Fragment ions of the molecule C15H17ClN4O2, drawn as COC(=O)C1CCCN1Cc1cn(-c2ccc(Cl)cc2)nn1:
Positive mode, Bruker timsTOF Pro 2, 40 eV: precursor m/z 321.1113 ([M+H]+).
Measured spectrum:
70.0656 214
101.0393 187
114.0924 225
128.0501 701
129.0573 362
130.0655 205
164.0270 999
CCS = 177.4
